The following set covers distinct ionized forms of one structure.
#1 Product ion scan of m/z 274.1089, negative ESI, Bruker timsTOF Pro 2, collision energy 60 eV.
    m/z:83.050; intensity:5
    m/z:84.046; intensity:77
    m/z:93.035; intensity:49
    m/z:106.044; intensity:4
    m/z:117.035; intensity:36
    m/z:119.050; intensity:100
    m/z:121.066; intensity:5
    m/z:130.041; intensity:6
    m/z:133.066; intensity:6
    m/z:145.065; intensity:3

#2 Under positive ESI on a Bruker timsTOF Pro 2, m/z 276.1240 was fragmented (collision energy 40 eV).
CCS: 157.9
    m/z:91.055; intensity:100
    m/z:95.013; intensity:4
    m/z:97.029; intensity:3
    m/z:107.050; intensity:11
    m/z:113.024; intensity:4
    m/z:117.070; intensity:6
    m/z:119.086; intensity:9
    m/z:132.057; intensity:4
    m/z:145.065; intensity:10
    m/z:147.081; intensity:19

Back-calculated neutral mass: 275.1162 from 274.1089 as [M-H]-, 275.1167 from 276.1240 as [M+H]+.
{"formula": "C15H17NO4", "fragments": "from the [M+H]+ precursor, 147.081 C10H11O+; 145.065 C10H9O+; 119.086 C9H11+; 107.050 C7H7O+; 91.055 C7H7+", "smiles": "CC(NC(=O)C1(C(=O)O)CC1)C1COc2ccccc21"}
